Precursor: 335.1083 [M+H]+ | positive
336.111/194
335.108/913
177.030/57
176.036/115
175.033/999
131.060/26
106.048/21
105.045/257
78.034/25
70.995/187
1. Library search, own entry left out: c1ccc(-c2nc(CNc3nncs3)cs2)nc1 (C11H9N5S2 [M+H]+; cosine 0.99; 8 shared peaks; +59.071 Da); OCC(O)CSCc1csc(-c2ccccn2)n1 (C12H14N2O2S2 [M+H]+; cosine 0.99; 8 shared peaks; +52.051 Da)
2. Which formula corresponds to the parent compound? C17H14N6S
3. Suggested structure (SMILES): n1(-c2ccccc2)cnnc1NCc1csc(-c2ccccn2)n1
4. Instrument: Bruker timsTOF Pro 2
5. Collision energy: 20/40/60 eV combined
6. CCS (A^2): 179.0
